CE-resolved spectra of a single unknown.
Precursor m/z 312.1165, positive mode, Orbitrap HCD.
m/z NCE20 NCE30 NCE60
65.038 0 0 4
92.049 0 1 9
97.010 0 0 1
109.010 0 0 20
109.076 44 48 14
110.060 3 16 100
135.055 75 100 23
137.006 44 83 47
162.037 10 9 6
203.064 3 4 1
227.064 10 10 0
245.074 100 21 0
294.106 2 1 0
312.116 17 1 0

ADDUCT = [M+H]+
FRAGMENTS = 245.074 C13H13N2OS+; 227.064 C13H11N2S+; 162.037 C9H8NS+; 137.006 C7H5OS+; 135.055 C7H7N2O+; 109.076 C6H9N2+; 109.010 C6H5S+
FORMULA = C17H17N3OS
SMILES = c1cccn1C(CC(=O)NCc1ccccn1)c1ccsc1
NAME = EiM08-39258
